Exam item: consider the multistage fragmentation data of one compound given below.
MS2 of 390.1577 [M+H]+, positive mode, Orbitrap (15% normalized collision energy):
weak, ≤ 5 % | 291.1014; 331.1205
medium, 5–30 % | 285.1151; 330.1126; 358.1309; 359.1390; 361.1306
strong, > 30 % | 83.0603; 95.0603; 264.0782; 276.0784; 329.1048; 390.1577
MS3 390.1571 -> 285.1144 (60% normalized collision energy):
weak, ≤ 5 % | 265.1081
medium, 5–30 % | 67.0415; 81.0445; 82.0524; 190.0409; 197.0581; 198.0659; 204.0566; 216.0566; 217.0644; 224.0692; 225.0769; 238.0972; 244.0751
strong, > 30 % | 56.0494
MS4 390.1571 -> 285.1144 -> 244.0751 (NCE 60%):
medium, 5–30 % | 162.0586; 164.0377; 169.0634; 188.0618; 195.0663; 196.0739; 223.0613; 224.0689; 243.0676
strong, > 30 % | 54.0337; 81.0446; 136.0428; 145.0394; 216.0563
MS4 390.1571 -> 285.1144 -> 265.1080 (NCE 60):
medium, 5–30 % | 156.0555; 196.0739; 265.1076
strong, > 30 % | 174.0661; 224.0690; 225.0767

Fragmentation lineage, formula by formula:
C18H21FN5O4+ -(C3H7NO3)-> C15H14FN4O+ -(C3H5)-> C12H9FN4O+
C18H21FN5O4+ -(C3H7NO3)-> C15H14FN4O+ -(FH)-> C15H13N4O+
- Give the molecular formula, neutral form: C18H20FN5O4
- Enter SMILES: CON=C1CN(c2nc3c(cc2F)c(=O)c(C(=O)O)cn3C2CC2)CC1CN
- What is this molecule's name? Gemifloxacin
